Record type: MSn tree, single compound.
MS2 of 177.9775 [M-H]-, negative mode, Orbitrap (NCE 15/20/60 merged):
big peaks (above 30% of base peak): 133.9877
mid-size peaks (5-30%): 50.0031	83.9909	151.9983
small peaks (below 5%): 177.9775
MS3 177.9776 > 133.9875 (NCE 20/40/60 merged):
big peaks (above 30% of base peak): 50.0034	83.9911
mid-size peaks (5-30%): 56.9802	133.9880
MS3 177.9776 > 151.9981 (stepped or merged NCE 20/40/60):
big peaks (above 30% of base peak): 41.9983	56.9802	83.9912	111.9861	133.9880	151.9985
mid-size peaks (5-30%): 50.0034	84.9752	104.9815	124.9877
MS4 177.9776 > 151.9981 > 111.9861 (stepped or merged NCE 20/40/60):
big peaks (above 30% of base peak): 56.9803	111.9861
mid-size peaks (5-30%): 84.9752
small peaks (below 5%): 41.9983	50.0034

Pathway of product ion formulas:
C5H2F2NO2S- -(CO2)-> C4H2F2NS-
Q: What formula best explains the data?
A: C5H3F2NO2S
Q: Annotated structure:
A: n1ccsc1C(F)(F)C(=O)O
Q: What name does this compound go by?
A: 2,2-difluoro-2-(1,3-thiazol-2-yl)acetic acid
